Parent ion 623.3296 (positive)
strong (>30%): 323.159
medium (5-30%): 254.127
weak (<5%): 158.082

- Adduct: [2M+Na]+
- Write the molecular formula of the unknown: C15H20N6O
- Peak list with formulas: 323.159 C15H20N6NaO+, 254.127 C13H17N3NaO+
- Sum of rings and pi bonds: 9
- Assigned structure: n1nccn1CC1CCCN1C(=O)c1cn2c(n1)CCCC2
- Instrument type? Bruker timsTOF Pro 2
- Collision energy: stepped 20/40/60 eV
- CCS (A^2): 240.6
